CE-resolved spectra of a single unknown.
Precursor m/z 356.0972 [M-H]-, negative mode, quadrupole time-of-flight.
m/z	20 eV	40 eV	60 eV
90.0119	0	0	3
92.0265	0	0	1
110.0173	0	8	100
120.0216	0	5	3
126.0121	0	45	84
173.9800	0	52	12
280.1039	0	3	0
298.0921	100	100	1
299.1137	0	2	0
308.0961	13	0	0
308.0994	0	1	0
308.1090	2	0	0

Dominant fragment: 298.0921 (C14H17FNO3S-) at low energy, 110.0173 (C6H3FO-) at high energy.
{"fragments": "308.0961 C15H18NO4S-, 298.0921 C14H17FNO3S-, 110.0173 C6H3FO-", "formula": "C16H20FNO5S", "smiles": "O=C(O)COc1ccc(S(=O)(=O)N2CCCC(C3CC3)C2)cc1F"}
